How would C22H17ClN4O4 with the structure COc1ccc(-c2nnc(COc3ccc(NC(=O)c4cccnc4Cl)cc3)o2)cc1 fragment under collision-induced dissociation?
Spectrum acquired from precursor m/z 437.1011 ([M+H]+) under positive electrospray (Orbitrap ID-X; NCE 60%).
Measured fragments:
118.0409 (0.02)
133.0644 (0.16)
135.0436 (1.00)
139.9894 (0.07)
190.0735 (0.07)
